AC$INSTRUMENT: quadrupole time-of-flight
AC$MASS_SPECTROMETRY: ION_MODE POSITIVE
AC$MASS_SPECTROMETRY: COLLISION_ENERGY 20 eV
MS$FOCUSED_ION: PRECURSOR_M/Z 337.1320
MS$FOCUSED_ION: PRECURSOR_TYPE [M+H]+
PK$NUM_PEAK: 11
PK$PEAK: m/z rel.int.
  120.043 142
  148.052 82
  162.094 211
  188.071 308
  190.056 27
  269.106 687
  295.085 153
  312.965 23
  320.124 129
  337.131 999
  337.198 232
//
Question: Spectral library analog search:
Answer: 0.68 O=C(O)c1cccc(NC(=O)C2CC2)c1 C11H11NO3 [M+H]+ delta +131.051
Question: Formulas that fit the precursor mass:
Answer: C12H18F2N4O5 (+0.6 ppm), C9H23Cl2FN6O2 (+1.1 ppm), C16H21N2O4P (+2.5 ppm), C18H16N4O3 (+7.4 ppm), C14H20F3N2O2P (+9.7 ppm); 66 CHNOPSFCl formulas within 10 ppm
Question: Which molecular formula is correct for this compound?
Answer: C18H16N4O3
Question: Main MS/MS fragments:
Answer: 295.085 C15H11N4O3+; 269.106 C14H13N4O2+; 188.071 C11H10NO2+; 162.094 C10H12NO+; 148.052 C7H6N3O+
Question: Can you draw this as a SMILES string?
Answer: Cc1noc2ncc(NC(=O)c3ccc(NC(=O)C4CC4)cc3)cc12
